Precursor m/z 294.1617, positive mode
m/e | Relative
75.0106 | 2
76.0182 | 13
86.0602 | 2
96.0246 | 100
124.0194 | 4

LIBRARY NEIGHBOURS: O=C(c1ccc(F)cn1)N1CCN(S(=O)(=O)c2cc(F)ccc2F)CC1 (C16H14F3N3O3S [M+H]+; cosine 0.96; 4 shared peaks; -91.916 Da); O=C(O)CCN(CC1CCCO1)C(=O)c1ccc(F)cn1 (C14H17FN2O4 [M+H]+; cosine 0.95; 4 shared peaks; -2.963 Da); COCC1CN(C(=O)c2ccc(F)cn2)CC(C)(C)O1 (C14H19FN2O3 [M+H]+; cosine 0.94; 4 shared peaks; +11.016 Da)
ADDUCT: [M+H]+
NEUTRAL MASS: 293.1540
FORMULA: C15H20FN3O2
SMILES: CC1C(N2CCOCC2)CCN1C(=O)c1ccc(F)cn1
NAME: 4-[(2R,3R)-1-(5-fluoropyridine-2-carbonyl)-2-methylpyrrolidin-3-yl]morpholine
INSTRUMENT: Bruker timsTOF Pro 2
COLLISION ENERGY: 60 eV
CCS: 168.7
